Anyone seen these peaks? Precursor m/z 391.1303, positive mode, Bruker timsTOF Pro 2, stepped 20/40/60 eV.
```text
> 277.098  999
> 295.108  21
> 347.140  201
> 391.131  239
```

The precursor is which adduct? [M+Na]+. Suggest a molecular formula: C17H24N2O5S. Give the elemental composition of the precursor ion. C17H24N2NaO5S+. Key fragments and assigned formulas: 347.140 C16H24N2NaO3S+, 277.098 C12H18N2NaO2S+. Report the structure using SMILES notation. S(=O)(=O)(c1cccc(CNC(=O)C(C)(C)C(=O)O)c1)N1CCCCC1.
